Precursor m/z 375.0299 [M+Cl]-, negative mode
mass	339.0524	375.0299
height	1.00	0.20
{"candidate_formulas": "C14H11F3N4OS (-0.2 ppm), C18H16Cl2F2 (+2.3 ppm), C15H13FO8 (+3.1 ppm), C10H13N8O2PS (-4.4 ppm); 57 CHNOPSFCl formulas within 5 ppm", "formula": "C14H11F3N4OS", "fragments": "339.0524 C14H10F3N4OS-", "neutral_losses": "ClH (hydrogen chloride) to 339.0524", "rdbe": "10", "smiles": "O=C(Cc1ccsc1)NCc1nnc2cc(C(F)(F)F)ccn12", "instrument": "Orbitrap ID-X", "collision_energy": "20% (normalized)"}
